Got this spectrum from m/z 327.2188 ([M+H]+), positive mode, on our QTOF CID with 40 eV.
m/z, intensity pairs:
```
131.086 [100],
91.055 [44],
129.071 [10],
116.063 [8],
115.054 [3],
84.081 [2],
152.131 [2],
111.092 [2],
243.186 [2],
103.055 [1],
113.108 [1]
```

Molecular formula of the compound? C19H26N4O
Top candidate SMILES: CC(=Cc1ccccc1)CN1CCN(C(C)c2nc(C)no2)CC1
